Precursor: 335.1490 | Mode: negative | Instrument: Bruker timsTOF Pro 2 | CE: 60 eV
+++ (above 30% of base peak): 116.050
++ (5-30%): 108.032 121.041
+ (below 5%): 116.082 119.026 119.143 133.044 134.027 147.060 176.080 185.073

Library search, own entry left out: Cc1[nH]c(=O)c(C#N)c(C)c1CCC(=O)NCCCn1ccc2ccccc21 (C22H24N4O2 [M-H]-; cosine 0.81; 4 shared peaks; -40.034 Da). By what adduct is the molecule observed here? [M-H]-. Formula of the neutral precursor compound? C19H20N4O2. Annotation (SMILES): C1CN(c2ccc(OC)cn2)CCN1C(=O)c1cc2ccccc2[nH]1. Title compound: 2-[4-(5-methoxypyridin-2-yl)piperazine-1-carbonyl]-1H-indole.
